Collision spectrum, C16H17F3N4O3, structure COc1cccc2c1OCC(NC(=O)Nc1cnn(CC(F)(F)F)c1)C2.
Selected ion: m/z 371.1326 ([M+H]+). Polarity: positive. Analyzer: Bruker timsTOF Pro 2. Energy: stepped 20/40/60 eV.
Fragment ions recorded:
77.0387  7% | 79.0541  3%
91.0546  5% | 103.0544  36%
105.0703  8% | 109.0652  3%
110.0220  2% | 120.0579  2%
122.0363  8% | 131.0496  16%
135.0808  14% | 137.0602  34%
148.0519  2% | 162.0916  2%
163.0759  42% | 166.0596  5%
180.1028  19% | 192.0387  9%
209.0655  4% | 371.1338  100%
Ion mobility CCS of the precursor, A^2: 203.6
